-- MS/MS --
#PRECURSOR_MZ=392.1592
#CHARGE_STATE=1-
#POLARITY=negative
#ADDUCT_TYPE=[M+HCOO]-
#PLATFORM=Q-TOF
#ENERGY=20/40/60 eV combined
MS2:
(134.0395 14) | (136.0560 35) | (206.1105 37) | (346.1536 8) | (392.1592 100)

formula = C16H21F4N3O
fragments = 346.1536 C16H20F4N3O-; 206.1105 C8H14F2N3O-; 136.0560 C8H7FN-; 134.0395 C8H5FN-
neutral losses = CH2O2 (formic acid from the adduct) to 346.1536
groups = tertiary amine; urea; benzene ring; piperidine; aryl fluoride
smiles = O=C(NCCc1ccc(F)cc1F)NC1CCN(CC(F)F)CC1
